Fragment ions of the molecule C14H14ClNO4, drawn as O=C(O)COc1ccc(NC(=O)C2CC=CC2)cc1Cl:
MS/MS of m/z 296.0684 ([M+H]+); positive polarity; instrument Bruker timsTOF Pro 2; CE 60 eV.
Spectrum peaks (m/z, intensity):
mz: 142.006, 95.025, 106.029, 93.058, 80.014, 114.995, 114.011, 67.055, 78.035, 99.000, 126.011, 90.035, 65.039, 154.005, 108.044
RA: 100, 55, 28, 23, 19, 18, 9, 8, 8, 5, 3, 3, 3, 3, 3
ann: C6H5ClNO+, -, C6H4NO+, C6H7N+, -, -, C5H5ClN+, C5H7+, C5H4N+, C5H4Cl+, C6H5ClN+, C6H4N+, C5H5+, C7H5ClNO+, C6H6NO+
CCS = 172.2
